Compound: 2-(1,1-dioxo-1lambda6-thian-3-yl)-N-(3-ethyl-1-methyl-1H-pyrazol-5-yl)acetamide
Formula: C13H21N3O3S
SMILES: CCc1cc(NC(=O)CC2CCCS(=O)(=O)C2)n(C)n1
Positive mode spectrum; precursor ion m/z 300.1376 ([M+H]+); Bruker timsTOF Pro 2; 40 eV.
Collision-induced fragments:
strong (>30%): 126.103
medium (5-30%): 192.114 147.048 98.072 81.070
weak (<5%): 300.138 175.043 111.080
